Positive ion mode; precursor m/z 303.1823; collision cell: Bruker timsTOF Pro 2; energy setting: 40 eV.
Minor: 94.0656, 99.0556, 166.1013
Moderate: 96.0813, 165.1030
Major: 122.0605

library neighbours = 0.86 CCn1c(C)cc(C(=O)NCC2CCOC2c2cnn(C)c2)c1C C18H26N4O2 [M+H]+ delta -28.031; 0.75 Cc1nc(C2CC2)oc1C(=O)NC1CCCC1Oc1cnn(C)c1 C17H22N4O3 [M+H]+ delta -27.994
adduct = [M+H]+
candidate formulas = C16H22N4O2 (+2.5 ppm), C15H27ClN2O2 (-3.6 ppm), C13H26N4O2S (-8.7 ppm); 16 CHNOPSFCl formulas within 10 ppm
formula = C16H22N4O2
name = 1,5-dimethyl-N-[(1S,3R)-3-[(5-methyl-1,3,4-oxadiazol-2-yl)methyl]cyclopentyl]-1H-pyrrole-2-carboxamide
smiles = Cc1nnc(CC2CCC(NC(=O)c3ccc(C)n3C)C2)o1
